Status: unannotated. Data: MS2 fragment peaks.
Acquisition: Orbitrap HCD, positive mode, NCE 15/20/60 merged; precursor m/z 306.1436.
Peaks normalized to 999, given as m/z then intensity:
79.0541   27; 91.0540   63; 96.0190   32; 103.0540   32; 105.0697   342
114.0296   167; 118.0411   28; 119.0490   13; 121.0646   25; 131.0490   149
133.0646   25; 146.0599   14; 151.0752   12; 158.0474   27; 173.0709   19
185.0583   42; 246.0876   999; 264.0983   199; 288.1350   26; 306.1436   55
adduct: [M+H]+
formula: C15H19N3O4
smiles: COc1ccccc1C(O)Cn1cnc(C(=O)OC(C)C)n1
